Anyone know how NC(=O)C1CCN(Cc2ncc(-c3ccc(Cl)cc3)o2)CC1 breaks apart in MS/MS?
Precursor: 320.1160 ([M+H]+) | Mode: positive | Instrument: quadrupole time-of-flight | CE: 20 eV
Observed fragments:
137.0160	4
141.1029	100	C7H13N2O+
192.0218	78	C10H7ClNO+
303.0902	55	C16H16ClN2O2+
320.1169	66	C16H19ClN3O2+
